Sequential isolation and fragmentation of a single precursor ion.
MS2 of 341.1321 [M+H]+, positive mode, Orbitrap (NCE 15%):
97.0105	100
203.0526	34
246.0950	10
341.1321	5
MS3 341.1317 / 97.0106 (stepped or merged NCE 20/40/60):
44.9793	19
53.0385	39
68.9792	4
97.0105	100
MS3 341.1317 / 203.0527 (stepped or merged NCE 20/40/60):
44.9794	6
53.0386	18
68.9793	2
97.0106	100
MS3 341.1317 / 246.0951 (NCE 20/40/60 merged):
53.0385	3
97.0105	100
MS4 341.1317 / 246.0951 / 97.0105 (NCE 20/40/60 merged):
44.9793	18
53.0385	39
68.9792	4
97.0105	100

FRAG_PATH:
C19H21N2O2S+, minus C14H16N2O2 gives C5H5S+
C19H21N2O2S+, minus C7H10N2O gives C12H11OS+
C19H21N2O2S+, minus C5H5NO gives C14H16NOS+, minus C9H11NO gives C5H5S+
FORMULA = C19H20N2O2S
SMILES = c1(CNCCOc2ccccn2)ccc(OCc2cccs2)cc1
